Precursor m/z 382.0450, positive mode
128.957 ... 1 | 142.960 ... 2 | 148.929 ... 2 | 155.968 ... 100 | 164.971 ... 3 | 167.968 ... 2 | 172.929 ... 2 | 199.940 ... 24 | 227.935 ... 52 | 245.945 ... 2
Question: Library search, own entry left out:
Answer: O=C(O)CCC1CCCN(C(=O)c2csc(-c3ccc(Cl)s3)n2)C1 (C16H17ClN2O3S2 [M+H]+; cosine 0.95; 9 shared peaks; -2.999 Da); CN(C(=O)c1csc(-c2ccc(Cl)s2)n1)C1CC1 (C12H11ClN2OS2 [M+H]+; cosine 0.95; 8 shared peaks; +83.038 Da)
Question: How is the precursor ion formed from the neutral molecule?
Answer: [M+H]+
Question: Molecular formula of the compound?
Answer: C16H16ClN3O2S2
Question: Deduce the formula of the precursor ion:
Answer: C16H17ClN3O2S2+
Question: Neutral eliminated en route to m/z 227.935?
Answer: C8H14N2O
Question: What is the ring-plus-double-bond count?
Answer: 10
Question: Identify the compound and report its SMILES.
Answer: O=C(NC1CC1)C1CCCN1C(=O)c1csc(-c2ccc(Cl)s2)n1
Question: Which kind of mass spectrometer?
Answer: Bruker timsTOF Pro 2
Question: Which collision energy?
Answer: 60 eV
Question: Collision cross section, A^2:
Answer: 261.8
